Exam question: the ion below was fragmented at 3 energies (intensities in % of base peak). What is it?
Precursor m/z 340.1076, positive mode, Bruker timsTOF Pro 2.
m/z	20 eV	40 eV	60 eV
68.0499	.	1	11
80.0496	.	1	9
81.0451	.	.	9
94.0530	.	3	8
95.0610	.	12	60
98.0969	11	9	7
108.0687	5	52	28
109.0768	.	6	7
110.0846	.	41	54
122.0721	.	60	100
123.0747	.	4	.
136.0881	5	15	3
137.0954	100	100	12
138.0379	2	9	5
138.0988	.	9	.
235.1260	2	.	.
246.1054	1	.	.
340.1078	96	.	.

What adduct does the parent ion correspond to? [M+H]+
Empirical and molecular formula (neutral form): C13H17N5O4S
Output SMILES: CN(C)c1ccc(NS(=O)(=O)c2cn(C)c(=O)n(C)c2=O)cn1
Name: N-[6-(dimethylamino)pyridin-3-yl]-1,3-dimethyl-2,4-dioxo-1,2,3,4-tetrahydropyrimidine-5-sulfonamide
